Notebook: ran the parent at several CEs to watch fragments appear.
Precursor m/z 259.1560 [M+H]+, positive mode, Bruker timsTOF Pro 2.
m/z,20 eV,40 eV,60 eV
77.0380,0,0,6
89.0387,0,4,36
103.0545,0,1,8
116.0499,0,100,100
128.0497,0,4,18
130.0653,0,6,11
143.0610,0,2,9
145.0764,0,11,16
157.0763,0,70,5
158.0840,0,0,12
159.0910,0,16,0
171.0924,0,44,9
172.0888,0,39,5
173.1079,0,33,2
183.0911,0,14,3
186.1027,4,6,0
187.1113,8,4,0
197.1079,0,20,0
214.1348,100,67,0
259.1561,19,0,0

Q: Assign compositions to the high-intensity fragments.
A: 214.1348 C13H16N3+; 197.1079 C13H13N2+; 183.0911 C12H11N2+; 172.0888 C10H10N3+; 171.0924 C11H11N2+; 159.0910 C10H11N2+; 158.0840 C10H10N2+; 157.0763 C10H9N2+
Q: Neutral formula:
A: C14H18N4O
Q: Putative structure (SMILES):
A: Cc1nc(CN(C)C(C)C(N)=O)nc2ccccc12
